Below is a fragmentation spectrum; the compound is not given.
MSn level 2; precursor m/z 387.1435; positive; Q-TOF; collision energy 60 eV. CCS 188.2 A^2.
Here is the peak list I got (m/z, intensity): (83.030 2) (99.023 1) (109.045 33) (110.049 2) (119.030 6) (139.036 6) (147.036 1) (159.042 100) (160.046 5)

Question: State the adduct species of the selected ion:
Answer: [M+H]+
Question: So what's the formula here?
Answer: C20H17F3N4O
Question: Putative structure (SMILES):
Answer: CCCc1nc2c3ccccc3n(Cc3cccc(C(F)(F)F)c3)c(=O)n2n1
Question: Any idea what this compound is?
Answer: 2-propyl-6-{[3-(trifluoromethyl)phenyl]methyl}-5H,6H-[1,2,4]triazolo[1,5-c]quinazolin-5-one
